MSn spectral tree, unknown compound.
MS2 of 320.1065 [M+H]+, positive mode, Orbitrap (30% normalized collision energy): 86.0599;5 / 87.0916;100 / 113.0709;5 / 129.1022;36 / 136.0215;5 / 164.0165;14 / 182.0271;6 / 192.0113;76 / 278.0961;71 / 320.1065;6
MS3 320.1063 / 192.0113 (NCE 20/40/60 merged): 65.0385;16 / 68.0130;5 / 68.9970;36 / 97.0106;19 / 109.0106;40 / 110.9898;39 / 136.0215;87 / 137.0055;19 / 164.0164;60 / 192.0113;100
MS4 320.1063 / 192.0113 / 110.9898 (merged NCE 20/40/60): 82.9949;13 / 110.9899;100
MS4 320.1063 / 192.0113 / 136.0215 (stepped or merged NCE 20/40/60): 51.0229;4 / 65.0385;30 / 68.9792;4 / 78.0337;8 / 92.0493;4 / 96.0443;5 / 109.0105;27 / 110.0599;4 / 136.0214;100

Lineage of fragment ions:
C15H18N3O3S+, minus C6H12N2O gives C9H6NO2S+, minus C2O2 gives C7H6NS+
1. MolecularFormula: C15H17N3O3S
2. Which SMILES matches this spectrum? CC(=O)N1CCN(C(=O)Cc2cc(-c3cccs3)on2)CC1
